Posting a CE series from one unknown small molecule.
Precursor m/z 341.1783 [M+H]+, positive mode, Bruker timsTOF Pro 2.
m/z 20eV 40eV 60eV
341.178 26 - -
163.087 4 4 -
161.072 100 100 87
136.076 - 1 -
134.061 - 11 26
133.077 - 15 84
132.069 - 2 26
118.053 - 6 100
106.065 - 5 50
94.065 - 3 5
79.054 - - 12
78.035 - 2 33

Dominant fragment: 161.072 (C9H9N2O+) at low energy, 118.053 (C7H6N2+) at high energy.
1. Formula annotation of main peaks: 161.072 C9H9N2O+, 132.069 C8H8N2+, 118.053 C7H6N2+
2. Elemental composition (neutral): C19H21FN4O
3. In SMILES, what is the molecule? O=C(Nc1c(F)cccc1N1CCCC1)c1ccc(NC2CC2)nc1
